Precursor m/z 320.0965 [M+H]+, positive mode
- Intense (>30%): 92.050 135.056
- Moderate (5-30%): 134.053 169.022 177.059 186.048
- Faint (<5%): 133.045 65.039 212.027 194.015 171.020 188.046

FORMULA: C16H15ClFN3O
FRAGMENTS: 135.056 C7H7N2O+; 134.053 C9H7F+; 92.050 C6H6N+
SMILES: O=C(NCc1ccccn1)N1CCc2c(Cl)cc(F)cc2C1
INSTRUMENT: Bruker timsTOF Pro 2
COLLISION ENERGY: 40 eV
CCS: 174.4
